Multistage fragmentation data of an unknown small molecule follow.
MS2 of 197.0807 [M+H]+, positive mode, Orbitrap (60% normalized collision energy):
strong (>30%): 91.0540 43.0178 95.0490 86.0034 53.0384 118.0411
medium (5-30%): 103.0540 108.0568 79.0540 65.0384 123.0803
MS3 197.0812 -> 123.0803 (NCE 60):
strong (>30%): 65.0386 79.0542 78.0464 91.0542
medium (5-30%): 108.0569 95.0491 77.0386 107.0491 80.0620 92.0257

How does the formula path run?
C10H13O4+ -(C2H2O3)-> C8H11O+
{"formula": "C10H12O4", "np_class": "Polyketides > Phloroglucinols", "name": "Xanthoxylin", "smiles": "COc1cc(O)c(C(C)=O)c(OC)c1", "reported_from": "Croton nepetifolius, Sebastiania schottiana and 23 more"}
